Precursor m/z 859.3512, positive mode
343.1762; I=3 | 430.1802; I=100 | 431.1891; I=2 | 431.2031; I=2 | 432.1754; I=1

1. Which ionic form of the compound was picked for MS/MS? [2M+H]+
2. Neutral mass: 429.1722
3. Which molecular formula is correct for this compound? C22H27N3O4S
4. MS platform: Bruker timsTOF Pro 2
5. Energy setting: 20 eV
6. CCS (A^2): 290.6
